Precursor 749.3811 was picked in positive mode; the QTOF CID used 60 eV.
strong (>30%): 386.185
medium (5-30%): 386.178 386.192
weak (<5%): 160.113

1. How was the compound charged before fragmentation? [2M+Na]+
2. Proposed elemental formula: C22H25N3O2
3. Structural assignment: O=C(CNc1cccc2c1CCCC2)Nc1ccccc1C(=O)NC1CC1
